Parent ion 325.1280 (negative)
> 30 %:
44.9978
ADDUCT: [M+HCOO]-
NEUTRAL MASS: 280.1311
FORMULA: C15H20O5
FRAGMENTS: 44.9978 CHO2-
SMILES: C=C1C(=O)OC2C1C(O)CC1(C)C(O)CCC(C=O)C21
INSTRUMENT: Orbitrap ID-X
COLLISION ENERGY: NCE 20%
